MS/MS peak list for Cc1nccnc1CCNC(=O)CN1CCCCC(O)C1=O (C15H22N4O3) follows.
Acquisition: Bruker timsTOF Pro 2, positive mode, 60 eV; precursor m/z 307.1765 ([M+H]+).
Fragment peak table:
mz,intensity
65.0402,3
67.0552,14
70.0662,41
80.0504,4
84.0818,4
85.0658,79
86.0974,5
93.0459,5
94.0654,3
96.0816,26
109.0771,3
114.0919,100
121.0766,24
142.0868,5
151.0873,2
Ion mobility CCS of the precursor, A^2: 166.4
